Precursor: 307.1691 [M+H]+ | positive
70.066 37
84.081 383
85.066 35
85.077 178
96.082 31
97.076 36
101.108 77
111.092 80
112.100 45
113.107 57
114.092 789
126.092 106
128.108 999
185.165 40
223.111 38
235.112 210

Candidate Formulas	C13H26N2O4S (+1.6 ppm), C16H23ClN4 (+2.3 ppm), C14H27O5P (+7.2 ppm), C9H19F5N6 (+8.8 ppm); 24 CHNOPSFCl formulas within 10 ppm
Formula	C13H26N2O4S
Smiles	COCCS(=O)(=O)N1CCN(C2CCOCC2)CC1C
Instrument	Bruker timsTOF Pro 2
Collision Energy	40 eV
Ccs	169.8
